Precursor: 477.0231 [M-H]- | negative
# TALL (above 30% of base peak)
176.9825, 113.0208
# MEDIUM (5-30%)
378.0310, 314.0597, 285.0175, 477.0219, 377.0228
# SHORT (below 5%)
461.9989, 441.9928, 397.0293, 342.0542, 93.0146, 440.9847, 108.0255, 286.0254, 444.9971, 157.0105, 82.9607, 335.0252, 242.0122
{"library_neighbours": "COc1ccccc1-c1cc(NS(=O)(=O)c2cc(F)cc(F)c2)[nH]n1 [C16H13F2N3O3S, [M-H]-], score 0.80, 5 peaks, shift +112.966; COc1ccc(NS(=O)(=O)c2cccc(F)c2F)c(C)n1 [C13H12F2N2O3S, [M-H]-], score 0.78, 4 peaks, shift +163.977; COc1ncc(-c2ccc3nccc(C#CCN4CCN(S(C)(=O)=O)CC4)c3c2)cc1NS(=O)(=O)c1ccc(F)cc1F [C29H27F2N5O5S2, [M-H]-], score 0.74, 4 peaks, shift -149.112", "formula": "C20H13ClF2N4O4S", "fragments": "461.9989 C19H9ClF2N4O4S-; 441.9928 C19H8ClFN4O4S-; 176.9825 C6H3F2O2S-; 113.0208 C6H3F2-", "smiles": "COc1ncc(-c2ccc3ncc(Cl)c(=O)n3c2)cc1NS(=O)(=O)c1ccc(F)cc1F", "name": "PI3K/mTOR Inhibitor-2", "instrument": "Orbitrap ID-X", "collision_energy": "45% (normalized)"}
